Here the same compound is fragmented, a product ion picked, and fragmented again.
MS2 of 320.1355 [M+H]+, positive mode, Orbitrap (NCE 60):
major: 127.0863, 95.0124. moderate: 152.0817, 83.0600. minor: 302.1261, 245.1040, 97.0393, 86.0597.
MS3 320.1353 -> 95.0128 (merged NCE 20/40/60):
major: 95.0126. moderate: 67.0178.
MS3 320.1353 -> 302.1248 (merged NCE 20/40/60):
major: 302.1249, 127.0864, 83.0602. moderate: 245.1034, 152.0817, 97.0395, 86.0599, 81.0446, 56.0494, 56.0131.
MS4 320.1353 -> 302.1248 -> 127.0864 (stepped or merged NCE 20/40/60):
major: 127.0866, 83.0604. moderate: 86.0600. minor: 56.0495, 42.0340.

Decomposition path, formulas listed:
C14H18N5O4+ -(C9H15N5O2)-> C5H3O2+
C14H18N5O4+ -(H2O)-> C14H16N5O3+
FORMULA: C14H17N5O4
SMILES: COc1nc(CNC(=O)c2ccoc2)nc(N2CCOCC2)n1
